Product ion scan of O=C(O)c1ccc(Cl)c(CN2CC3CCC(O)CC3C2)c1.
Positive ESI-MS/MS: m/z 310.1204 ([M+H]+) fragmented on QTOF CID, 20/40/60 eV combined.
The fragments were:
mass=77.0396, height=8.7 <C6H5+>
mass=95.0861, height=4.4 <C7H11+>
mass=113.0159, height=2.9 <C6H6Cl+>
mass=122.0970, height=2.5 <C8H12N+>
mass=123.0003, height=3.8 <C7H4Cl+>
mass=125.0160, height=2.2 <C7H6Cl+>
mass=141.0108, height=13.9 <C7H6ClO+>
mass=169.0058, height=83.0 <C8H6ClO2+>
mass=292.1106, height=9.2 <C16H19ClNO2+>
mass=310.1212, height=100.0 <C16H21ClNO3+>
